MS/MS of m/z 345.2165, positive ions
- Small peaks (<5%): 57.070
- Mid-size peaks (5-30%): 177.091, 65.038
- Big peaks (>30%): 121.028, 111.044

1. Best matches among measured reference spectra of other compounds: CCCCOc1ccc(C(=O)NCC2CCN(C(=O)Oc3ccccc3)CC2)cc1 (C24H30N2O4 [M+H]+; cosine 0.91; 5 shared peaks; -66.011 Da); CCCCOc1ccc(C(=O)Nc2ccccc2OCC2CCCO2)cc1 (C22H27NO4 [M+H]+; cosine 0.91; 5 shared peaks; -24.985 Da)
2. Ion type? [M+H]+
3. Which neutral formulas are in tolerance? C17H32ClF3O (-0.4 ppm), C20H28N2O3 (-2.2 ppm), C11H30FN6O3P (-2.6 ppm), C20H31ClF2 (+2.9 ppm); 15 CHNOPSFCl formulas within 5 ppm
4. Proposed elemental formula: C20H28N2O3
5. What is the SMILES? CC(C)COc1cccc(C(=O)N2CCCCC2C2CNC(=O)C2)c1
6. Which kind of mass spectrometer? Orbitrap ID-X
7. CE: NCE 60
